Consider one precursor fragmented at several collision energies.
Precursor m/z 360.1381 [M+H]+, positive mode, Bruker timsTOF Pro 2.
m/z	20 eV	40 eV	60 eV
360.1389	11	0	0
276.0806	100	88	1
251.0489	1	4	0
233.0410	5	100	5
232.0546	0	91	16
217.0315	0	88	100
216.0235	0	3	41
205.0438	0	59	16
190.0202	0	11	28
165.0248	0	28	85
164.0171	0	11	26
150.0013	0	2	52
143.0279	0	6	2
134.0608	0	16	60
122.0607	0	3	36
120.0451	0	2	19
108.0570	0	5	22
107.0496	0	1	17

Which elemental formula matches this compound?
C18H21N3O3S
2D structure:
COc1ccc(Nc2nc(C(=O)N3CCOCC3C3CC3)cs2)cc1
